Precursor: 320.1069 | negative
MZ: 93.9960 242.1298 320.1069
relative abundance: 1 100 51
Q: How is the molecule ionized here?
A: [M-H]-
Q: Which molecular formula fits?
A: C15H19N3O3S
Q: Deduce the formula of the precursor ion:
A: C15H18N3O3S-
Q: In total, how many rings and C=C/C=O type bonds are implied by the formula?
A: 8
Q: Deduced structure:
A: CS(=O)(=O)N1CCCC1CNC(=O)c1cccc2cc[nH]c12
Q: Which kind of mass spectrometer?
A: Bruker timsTOF Pro 2
Q: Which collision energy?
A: 20 eV
Q: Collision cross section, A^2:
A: 180.5
